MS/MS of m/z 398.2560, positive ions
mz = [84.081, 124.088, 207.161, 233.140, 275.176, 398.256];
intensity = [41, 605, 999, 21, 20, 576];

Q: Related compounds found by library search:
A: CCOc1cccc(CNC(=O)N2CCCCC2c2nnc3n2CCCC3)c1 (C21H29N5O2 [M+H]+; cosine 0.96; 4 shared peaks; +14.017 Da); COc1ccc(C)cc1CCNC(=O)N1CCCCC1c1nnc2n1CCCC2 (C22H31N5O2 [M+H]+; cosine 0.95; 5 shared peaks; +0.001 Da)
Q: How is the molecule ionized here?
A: [M+H]+
Q: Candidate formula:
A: C22H31N5O2
Q: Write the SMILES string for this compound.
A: CCOc1ccccc1CCNC(=O)N1CCCCC1c1nnc2n1CCCC2
Q: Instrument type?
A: Bruker timsTOF Pro 2
Q: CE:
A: 20 eV
Q: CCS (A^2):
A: 191.6
